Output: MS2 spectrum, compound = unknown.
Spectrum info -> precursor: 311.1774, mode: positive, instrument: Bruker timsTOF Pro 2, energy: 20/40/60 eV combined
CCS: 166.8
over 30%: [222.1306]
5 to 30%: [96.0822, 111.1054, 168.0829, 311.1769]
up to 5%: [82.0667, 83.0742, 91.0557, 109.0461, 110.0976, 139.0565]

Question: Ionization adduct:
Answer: [M+H]+
Question: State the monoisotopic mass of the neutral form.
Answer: 310.1693
Question: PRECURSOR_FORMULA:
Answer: C16H24FN2O3+
Question: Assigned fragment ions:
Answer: 222.1306 C13H17FNO+, 168.0829 C9H11FNO+, 139.0565 C8H8FO+, 111.1054 C7H13N+, 110.0976 C7H12N+, 96.0822 C6H10N+, 83.0742 C5H9N+
Question: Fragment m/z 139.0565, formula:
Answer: C8H8FO+
Question: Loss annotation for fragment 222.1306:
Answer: C3H7NO2
Question: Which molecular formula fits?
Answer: C16H23FN2O3
Question: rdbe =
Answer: 6
Question: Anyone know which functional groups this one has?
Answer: carboxylic acid, tertiary amine, benzene ring, piperidine, aryl fluoride
Question: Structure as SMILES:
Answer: CN(CC(=O)O)C1CCN(CCOc2ccccc2F)CC1
